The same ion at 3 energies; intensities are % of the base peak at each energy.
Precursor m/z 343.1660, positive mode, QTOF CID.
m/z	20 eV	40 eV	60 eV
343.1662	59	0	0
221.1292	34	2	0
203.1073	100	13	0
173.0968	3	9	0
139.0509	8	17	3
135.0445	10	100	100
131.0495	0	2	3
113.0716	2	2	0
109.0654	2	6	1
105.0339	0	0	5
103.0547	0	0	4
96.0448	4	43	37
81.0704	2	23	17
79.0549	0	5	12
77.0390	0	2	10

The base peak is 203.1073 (C13H15O2+) when the collision energy is low and 135.0445 (C8H7O2+) when it is high.
Adduct: [M+H]+
Fragments: 221.1292 C12H17N2O2+; 203.1073 C13H15O2+; 139.0509 C6H7N2O2+; 135.0445 C8H7O2+; 96.0448 C5H6NO+; 81.0704 C6H9+; 79.0549 C6H7+; 77.0390 C6H5+
Formula: C19H22N2O4
Smiles: Cc1cc(CNC(=O)C2(c3ccc4c(c3)OCO4)CCCCC2)on1
